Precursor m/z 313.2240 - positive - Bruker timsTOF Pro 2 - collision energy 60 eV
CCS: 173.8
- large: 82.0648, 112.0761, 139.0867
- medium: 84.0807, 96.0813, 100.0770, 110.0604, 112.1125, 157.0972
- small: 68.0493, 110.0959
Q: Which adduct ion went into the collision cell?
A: [M+H]+
Q: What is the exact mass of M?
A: 312.2161
Q: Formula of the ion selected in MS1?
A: C15H29N4O3+
Q: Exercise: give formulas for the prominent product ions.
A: 139.0867 C7H11N2O+; 112.0761 C6H10NO+; 82.0648 C5H8N+
Q: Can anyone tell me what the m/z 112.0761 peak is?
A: C6H10NO+
Q: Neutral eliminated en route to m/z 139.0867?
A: C8H18N2O2
Q: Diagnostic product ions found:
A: 84.0807 = tetrahydropyridinium (piperidine type)
Q: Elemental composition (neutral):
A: C15H28N4O3
Q: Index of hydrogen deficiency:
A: 4
Q: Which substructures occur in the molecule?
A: amide, alcohol, tertiary amine, piperidine
Q: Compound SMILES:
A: CCN1CCC(NC(=O)CN2CCCC(O)(C(N)=O)C2)CC1
